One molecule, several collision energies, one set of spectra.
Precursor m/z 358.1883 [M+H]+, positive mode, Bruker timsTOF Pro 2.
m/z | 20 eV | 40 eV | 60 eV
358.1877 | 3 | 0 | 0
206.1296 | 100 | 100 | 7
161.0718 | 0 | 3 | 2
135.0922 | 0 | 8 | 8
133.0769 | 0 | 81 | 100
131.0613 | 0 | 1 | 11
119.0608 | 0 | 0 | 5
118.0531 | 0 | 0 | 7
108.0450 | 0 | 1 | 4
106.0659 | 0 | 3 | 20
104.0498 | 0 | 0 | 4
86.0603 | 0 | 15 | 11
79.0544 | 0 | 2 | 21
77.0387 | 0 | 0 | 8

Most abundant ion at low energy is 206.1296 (C11H16N3O+); at high energy it is 133.0769 (C8H9N2+).
{"fragments": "206.1296 C11H16N3O+, 133.0769 C8H9N2+, 131.0613 C8H7N2+, 106.0659 C7H8N+, 86.0603 C4H8NO+", "formula": "C18H23N5O3", "smiles": "COc1ccnc(C(=O)NC2CCCc3cn(CC(=O)N(C)C)nc32)c1", "name": "N-{2-[(dimethylcarbamoyl)methyl]-4,5,6,7-tetrahydro-2H-indazol-7-yl}-4-methoxypyridine-2-carboxamide"}
